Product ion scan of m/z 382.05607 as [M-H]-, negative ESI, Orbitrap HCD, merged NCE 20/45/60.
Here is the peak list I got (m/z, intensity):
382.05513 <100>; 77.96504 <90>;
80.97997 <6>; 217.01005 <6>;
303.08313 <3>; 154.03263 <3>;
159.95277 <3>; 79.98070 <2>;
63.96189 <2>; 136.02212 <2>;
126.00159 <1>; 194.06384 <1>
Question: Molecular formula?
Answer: C12H21N3O5S3
Question: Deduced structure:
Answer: CCNC1CN(CCCOC)S(=O)(=O)c2sc(S(N)(=O)=O)cc21
Question: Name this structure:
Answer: Brinzolamide
